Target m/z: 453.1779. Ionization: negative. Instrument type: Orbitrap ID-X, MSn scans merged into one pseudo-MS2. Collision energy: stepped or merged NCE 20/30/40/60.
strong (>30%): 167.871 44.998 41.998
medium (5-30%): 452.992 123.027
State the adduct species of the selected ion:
[M+HCOO]-
What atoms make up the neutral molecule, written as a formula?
C22H24N4O4
Interpreted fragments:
41.998 CNO-
What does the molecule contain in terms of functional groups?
methoxy, urea, benzene ring, pyrrolidine
Resolved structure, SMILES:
COc1ccc(-c2noc(C3CCCN3C(=O)NCc3cccc(OC)c3)n2)cc1
Compound:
2-[3-(4-METHOXYPHENYL)-1,2,4-OXADIAZOL-5-YL]-N-[(3-METHOXYPHENYL)METHYL]PYRROLIDINE-1-CARBOXAMIDE
